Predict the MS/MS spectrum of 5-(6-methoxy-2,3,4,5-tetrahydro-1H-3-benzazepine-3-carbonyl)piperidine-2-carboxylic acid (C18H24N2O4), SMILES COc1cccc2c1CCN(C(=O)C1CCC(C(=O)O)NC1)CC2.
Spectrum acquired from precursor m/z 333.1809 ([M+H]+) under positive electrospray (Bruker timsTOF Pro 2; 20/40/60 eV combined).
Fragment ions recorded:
82.066:10[C5H8N+] 91.055:3[C7H7+] 98.060:13[C5H8NO+] 110.060:4[C6H8NO+] 119.086:4[C9H11+] 128.071:10[C6H10NO2+] 149.096:15[C10H13O+] 161.096:8[C11H13O+] 178.123:48[C11H16NO+] 190.123:3[C12H16NO+] 204.102:3[C12H14NO2+] 287.176:12[C17H23N2O2+] 333.181:100[C18H25N2O4+]
Ion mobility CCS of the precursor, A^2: 176.1
